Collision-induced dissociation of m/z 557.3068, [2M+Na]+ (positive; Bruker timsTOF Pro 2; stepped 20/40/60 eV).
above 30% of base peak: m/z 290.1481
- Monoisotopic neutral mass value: 267.1583
- What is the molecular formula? C13H21N3O3
- Peak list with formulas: 290.1481 C13H21N3NaO3+
